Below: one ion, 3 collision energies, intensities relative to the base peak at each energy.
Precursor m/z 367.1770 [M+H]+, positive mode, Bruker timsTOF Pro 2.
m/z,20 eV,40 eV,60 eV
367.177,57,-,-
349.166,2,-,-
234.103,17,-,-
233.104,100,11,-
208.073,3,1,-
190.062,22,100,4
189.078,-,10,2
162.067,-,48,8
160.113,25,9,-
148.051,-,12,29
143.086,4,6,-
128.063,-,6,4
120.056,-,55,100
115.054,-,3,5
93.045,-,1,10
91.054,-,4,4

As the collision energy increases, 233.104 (C11H13N4O2+) gives way to 120.056 (C6H6N3+) as the dominant ion.
{"fragments": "233.104 C11H13N4O2+, 190.062 C9H8N3O2+, 189.078 C9H9N4O+, 162.067 C8H8N3O+, 160.113 C11H14N+, 148.051 C7H6N3O+, 120.056 C6H6N3+, 93.045 C5H5N2+", "formula": "C20H22N4O3", "smiles": "Cc1oc(-c2cnn(C)c2)nc1C(=O)N1CCOC(C)(c2ccccc2)C1"}
